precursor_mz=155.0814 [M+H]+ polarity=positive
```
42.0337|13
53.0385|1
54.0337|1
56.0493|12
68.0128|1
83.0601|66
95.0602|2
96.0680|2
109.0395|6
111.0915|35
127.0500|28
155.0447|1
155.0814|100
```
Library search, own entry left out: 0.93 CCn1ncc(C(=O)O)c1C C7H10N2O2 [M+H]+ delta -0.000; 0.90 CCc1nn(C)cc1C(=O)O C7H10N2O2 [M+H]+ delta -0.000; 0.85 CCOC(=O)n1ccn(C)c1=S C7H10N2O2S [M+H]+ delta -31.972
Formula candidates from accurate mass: C7H10N2O2 (-0.7 ppm)
Deduce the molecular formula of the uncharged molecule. C7H10N2O2
Major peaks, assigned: 127.0500 C5H7N2O2+; 111.0915 C6H11N2+; 109.0395 C5H5N2O+; 83.0601 C4H7N2+
Rings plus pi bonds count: 4
Q: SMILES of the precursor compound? CCn1cc(C(=O)O)c(C)n1
Instrument: Orbitrap ID-X, MSn scans merged into one pseudo-MS2
Which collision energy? merged NCE 20/30/40/60
